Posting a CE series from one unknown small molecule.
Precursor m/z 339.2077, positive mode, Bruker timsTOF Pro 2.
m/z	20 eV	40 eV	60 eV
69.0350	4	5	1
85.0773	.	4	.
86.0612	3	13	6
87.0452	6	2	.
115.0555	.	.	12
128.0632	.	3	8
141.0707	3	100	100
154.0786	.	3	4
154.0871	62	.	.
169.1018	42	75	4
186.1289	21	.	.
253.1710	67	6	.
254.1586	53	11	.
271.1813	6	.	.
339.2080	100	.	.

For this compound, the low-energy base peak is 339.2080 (C21H27N2O2+) and the high-energy base peak is 141.0707 (C11H9+).
adduct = [M+H]+
fragments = 253.1710 C17H21N2+; 186.1289 C13H16N+; 169.1018 C13H13+; 154.0871 C8H12NO2+; 141.0707 C11H9+; 86.0612 C4H8NO+
formula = C21H26N2O2
smiles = CC(Cc1ccc2ccccc2c1)NC(=O)CCCNC(=O)C1CC1
